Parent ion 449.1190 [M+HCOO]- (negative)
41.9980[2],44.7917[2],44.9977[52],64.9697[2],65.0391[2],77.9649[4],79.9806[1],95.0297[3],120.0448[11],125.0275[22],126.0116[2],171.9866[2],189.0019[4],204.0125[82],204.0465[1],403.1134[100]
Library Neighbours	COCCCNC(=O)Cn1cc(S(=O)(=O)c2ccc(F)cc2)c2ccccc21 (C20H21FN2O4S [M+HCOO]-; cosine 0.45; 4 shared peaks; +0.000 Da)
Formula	C20H21FN2O4S
Fragments	403.1134 C20H20FN2O4S-; 204.0125 C10H6NO2S-; 120.0448 C7H6NO-; 77.9649 NO2S-
Neutral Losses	CH2O2 (formic acid from the adduct) to 403.1134
Diagnostic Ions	41.9980 = cyanate
Smiles	c1(F)ccc(OC)c(S(=O)(=O)N2CC3CC(NC(=O)c4ccccc4)C2C3)c1
Instrument	Orbitrap ID-X
Collision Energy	stepped or merged NCE 15/20/60
